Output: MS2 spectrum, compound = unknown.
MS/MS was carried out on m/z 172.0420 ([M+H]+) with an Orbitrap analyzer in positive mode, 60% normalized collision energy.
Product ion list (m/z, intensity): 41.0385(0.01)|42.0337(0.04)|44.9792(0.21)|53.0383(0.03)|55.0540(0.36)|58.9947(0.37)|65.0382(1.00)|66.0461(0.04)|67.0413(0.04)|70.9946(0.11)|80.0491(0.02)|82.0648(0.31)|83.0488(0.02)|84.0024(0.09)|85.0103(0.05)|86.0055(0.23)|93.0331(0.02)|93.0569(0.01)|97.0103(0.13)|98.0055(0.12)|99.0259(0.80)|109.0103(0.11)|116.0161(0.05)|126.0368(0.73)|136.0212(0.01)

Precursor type [M+H]+; M(neutral) = 172.0420 - 1.0073 = 171.0347 Da.
Searched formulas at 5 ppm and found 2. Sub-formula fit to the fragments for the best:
C4H7F2NO4 +2.4 ppm, 8%
C7H9NO2S -4.0 ppm, 100%
Fragment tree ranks C7H9NO2S first (-4.0 ppm, RDBE 4).
Sub-formulas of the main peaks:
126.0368 C6H8NS+, loss of formic acid (or H2O + CO) (CH2O2)
116.0161 C4H6NOS+, loss of C3H4O
109.0103 C6H5S+, loss of CH5NO2
98.0055 C4H4NS+, loss of C3H6O2
97.0103 C5H5S+, loss of C2H5NO2
86.0055 C3H4NS+, loss of C4H6O2
Here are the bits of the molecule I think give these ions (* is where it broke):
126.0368 *c1ncsc1C(C)C
86.0055 *c1ncsc1*
The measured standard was 5-Isopropylthiazole-4-carboxylic acid (C7H9NO2S), SMILES CC(C)c1scnc1C(=O)O.
